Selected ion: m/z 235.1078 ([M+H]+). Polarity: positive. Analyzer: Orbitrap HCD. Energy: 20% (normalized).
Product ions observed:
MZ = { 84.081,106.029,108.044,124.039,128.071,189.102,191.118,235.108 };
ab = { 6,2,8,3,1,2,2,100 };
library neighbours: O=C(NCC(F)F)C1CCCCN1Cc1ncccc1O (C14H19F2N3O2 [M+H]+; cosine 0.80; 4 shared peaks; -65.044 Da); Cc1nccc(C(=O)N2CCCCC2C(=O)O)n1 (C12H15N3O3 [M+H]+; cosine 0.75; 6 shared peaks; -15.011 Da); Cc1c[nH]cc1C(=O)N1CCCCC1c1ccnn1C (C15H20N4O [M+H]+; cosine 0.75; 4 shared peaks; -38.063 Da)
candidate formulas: C12H14N2O3 (+0.3 ppm), C10H16F2N2S (+1.3 ppm), C7H15ClN6O (+4.0 ppm), C9H15FN2O4 (-4.5 ppm); 5 CHNOPSFCl formulas within 5 ppm
formula: C12H14N2O3
precursor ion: C12H15N2O3+
fragments: 108.044 C6H6NO+; 84.081 C5H10N+
diagnostic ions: 84.081 = tetrahydropyridinium (piperidine type)
smiles: O=C(O)C1CCCCN1C(=O)c1cccnc1
